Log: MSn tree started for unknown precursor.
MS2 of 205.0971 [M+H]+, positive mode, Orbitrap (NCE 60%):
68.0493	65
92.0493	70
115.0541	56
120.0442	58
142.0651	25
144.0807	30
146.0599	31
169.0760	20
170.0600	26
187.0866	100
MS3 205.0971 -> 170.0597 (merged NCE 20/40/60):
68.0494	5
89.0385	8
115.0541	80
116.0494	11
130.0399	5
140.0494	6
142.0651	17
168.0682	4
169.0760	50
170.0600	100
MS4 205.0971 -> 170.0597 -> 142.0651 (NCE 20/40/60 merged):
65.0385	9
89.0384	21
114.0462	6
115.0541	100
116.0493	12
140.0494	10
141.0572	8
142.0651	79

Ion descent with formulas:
C11H13N2O2+ -(H5NO)-> C11H8NO+ -(CO)-> C10H8N+
formula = C11H12N2O2
class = Diazanaphthalenes
np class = Alkaloids > Anthranilic acid alkaloids
smiles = OCCCc1nc(O)c2ccccc2n1
name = Pegamine
main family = Nitrariaceae
